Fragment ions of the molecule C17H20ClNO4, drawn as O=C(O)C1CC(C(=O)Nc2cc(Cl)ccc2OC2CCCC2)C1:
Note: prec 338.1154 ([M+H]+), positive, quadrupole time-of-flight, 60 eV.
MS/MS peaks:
s (>30%) at m/z 114.0114,142.0063,154.0059.
m (5-30%) at m/z 99.0005,109.0530,126.0115,126.9960,143.0728,144.0220,146.0619,170.0007,182.0011,206.0371.
